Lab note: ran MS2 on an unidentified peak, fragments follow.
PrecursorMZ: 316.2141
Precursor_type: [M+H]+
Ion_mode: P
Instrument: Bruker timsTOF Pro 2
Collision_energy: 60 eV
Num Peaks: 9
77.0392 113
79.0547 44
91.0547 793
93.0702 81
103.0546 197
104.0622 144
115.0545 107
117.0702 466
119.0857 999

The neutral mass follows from [M+H]+ as 316.2141 - 1.0073 = 315.2068 Da.
Mass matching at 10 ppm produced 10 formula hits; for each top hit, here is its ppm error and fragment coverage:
C14H26FN5O2 -0.7 ppm, 70%
C15H30N3O2P -2.3 ppm, 74%
C17H25N5O +2.9 ppm, 96%
C17H25N5O was retained as the molecular formula: +2.9 ppm, RDBE 8, best fragment agreement.
Annotated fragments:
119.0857 C9H11+, loss of C8H15N5O
117.0702 C9H9+, loss of C8H17N5O
115.0545 C9H7+, loss of C8H19N5O
104.0622 C8H8+, loss of C9H18N5O
103.0546 C8H7+, loss of C9H19N5O
91.0547 C7H7+, loss of C10H19N5O; benzyl/tropylium
77.0392 C6H5+, loss of C11H21N5O; phenyl
The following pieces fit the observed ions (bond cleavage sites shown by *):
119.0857 *CCc1ccc(C)cc1
117.0702 *CCc1ccc(C)cc1
104.0622 *Cc1ccc(C)cc1
103.0546 *Cc1ccc(C)cc1
Which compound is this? [(2-methyl-2H-1,2,3,4-tetrazol-5-yl)methyl][2-(4-methylphenyl)ethyl][(oxolan-2-yl)methyl]amine, C17H25N5O, SMILES n1(C)nnc(CN(CCc2ccc(C)cc2)CC2CCCO2)n1.
Isomers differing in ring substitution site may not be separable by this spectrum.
